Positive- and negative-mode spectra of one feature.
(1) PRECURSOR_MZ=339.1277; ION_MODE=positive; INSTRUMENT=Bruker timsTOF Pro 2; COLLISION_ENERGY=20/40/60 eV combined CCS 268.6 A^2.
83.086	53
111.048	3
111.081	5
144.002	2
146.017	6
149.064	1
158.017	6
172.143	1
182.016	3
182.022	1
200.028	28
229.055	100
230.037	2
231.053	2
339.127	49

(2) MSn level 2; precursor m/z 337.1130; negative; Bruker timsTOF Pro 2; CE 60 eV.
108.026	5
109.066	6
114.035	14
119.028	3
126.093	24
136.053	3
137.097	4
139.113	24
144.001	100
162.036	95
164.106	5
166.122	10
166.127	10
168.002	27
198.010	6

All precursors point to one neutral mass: 338.1204 from 339.1277 as [M+H]+; 338.1203 from 337.1130 as [M-H]-.
1. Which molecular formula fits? C17H20ClFN2O2
2. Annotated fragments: from the [M-H]- precursor, 168.002 C8H4ClFN-, 162.036 C9H5FNO-, 144.001 C6H4ClFN-, 139.113 C9H15O-, 126.093 C7H12NO-
3. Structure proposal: O=C(Nc1cccc(F)c1Cl)C1CN(C(=O)C2CCCCC2)C1
